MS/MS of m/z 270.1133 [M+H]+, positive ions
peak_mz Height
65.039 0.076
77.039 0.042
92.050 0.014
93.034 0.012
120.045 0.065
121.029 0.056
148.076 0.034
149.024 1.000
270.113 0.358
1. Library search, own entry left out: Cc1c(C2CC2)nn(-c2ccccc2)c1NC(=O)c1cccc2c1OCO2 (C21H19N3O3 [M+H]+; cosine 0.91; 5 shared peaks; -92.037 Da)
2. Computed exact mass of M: 269.1052
3. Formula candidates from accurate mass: C16H15NO3 (+3.1 ppm), C14H17F2NS (+3.9 ppm), C11H15F4NO2 (+7.9 ppm), C11H24ClNS2 (+8.0 ppm), C9H12FN7O2 (+8.8 ppm); 21 CHNOPSFCl formulas within 10 ppm
4. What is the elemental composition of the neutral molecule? C16H15NO3
5. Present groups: amide, benzene ring
6. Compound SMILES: CCN(C(=O)c1cccc2c1OCO2)c1ccccc1
7. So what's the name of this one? N-ethyl-N-phenyl-1,3-dioxaindane-4-carboxamide
8. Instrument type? Bruker timsTOF Pro 2
9. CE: 20/40/60 eV combined
10. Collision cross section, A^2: 155.8
